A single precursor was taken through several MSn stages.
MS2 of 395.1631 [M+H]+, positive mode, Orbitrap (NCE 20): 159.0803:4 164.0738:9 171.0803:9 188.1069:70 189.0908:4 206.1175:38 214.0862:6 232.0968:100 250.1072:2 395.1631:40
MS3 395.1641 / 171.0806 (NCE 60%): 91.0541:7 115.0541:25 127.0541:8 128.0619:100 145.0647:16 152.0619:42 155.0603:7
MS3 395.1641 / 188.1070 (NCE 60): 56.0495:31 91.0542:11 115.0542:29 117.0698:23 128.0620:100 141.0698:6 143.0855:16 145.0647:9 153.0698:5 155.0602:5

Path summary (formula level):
C19H27N2O5S+, minus C7H16N2O4S gives C12H11O+
C19H27N2O5S+, minus C7H13NO4S gives C12H14NO+
{"formula": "C19H26N2O5S", "smiles": "O=C(O)c1ccccc1C1CCN(C(=O)NCC2CCCCS2(=O)=O)CC1"}
